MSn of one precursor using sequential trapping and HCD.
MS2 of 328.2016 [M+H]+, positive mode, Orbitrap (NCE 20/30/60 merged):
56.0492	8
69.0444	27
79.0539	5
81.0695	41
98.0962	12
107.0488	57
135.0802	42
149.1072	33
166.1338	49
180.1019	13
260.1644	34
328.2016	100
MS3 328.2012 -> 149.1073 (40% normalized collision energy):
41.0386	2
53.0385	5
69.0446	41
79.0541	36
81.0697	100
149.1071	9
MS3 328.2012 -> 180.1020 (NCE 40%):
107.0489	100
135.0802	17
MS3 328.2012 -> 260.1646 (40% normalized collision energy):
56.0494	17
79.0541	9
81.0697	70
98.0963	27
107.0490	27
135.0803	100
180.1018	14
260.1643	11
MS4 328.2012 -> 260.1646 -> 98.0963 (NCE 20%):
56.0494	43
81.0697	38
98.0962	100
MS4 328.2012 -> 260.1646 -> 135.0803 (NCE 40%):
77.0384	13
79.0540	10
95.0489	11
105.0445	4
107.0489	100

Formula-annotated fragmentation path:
C19H26N3O2+ -(C10H13NO2)-> C9H13N2+
C19H26N3O2+ -(C9H12N2)-> C10H14NO2+
C19H26N3O2+ -(C3H4N2)-> C16H22NO2+ -(C10H10O2)-> C6H12N+
C19H26N3O2+ -(C3H4N2)-> C16H22NO2+ -(C7H11NO)-> C9H11O+
Empirical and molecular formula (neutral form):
C19H25N3O2
2D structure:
CCOc1ccc(CC(=O)NC2CCC(n3cccn3)CC2)cc1
Proposed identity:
2-(4-ethoxyphenyl)-N-[4-(1H-pyrazol-1-yl)cyclohexyl]acetamide
